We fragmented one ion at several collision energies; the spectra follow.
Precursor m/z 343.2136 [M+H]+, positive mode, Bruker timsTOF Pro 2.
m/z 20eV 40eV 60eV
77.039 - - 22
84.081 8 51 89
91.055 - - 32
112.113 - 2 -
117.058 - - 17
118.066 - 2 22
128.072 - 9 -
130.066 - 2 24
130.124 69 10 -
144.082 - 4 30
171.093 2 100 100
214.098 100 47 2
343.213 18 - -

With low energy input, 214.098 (C12H12N3O+) is the prominent product ion; with high energy input, 171.093 (C11H11N2+) is.
Fragments	214.098 C12H12N3O+, 171.093 C11H11N2+, 130.124 C7H16NO+, 84.081 C5H10N+, 77.039 C6H5+
Formula	C19H26N4O2
Smiles	CCOC1CCCN(C(=O)NCCc2ccn(-c3ccccc3)n2)C1
